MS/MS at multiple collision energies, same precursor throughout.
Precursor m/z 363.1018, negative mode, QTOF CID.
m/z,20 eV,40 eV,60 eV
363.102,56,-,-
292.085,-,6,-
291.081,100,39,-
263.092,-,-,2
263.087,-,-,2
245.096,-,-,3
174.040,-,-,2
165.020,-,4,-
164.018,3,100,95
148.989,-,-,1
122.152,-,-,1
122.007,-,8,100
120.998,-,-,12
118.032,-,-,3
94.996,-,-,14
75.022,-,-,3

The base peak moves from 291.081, C14H15N2O3S-, at the lowest energy to 122.007, C6H4NS-, at the highest.
ADDUCT	[M-H]-
FRAGMENTS	291.081 C14H15N2O3S-, 164.018 C8H6NOS-, 122.007 C6H4NS-
FORMULA	C17H20N2O5S
SMILES	O=C(O)CCN(C(=O)c1ccc2c(c1)NC(=O)CS2)C1CCOCC1
